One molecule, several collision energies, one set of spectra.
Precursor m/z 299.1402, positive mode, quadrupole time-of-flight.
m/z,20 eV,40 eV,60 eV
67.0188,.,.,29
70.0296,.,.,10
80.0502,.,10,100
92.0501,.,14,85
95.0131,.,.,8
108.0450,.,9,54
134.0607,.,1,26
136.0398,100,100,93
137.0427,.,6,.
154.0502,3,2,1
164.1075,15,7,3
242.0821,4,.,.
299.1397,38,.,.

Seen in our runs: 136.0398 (C7H6NO2+) tops the low-energy scan, 80.0502 (C5H6N+) tops the high-energy scan.
Question: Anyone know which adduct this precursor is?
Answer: [M+H-H2O]+
Question: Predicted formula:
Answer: C17H20N2O4
Question: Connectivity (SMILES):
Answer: CC(C)Oc1cncc(C(=O)N2CCOC(c3ccco3)C2)c1
